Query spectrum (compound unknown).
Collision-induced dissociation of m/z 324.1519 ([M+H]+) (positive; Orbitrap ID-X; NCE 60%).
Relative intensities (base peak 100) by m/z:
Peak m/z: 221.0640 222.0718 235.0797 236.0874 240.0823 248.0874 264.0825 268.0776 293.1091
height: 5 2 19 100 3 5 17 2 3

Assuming [M+H]+, subtracting the adduct gives 324.1519 - 1.0073 = 323.1446 Da for the neutral.
Elemental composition C19H18FN3O (+3.8 ppm, RDBE 12), picked from 20 formulas within 5 ppm.
Breaking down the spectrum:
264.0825 C17H11FNO+, loss of C2H8N2
248.0874 C17H11FN+, loss of C2H8N2O
236.0874 C16H11FN+, loss of C3H8N2O
235.0797 C16H10FN+, loss of C3H9N2O
221.0640 C15H8FN+, loss of C4H11N2O
Annotated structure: Rucaparib (C19H18FN3O), c1cc(CNC)ccc1-c1[nH]c2cc(F)cc3c2c1CCNC3=O
